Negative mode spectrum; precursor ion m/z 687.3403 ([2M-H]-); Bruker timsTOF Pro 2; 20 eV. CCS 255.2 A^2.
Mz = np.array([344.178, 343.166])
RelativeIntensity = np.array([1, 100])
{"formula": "C19H24N2O4", "fragments": "343.166 C19H23N2O4-"}
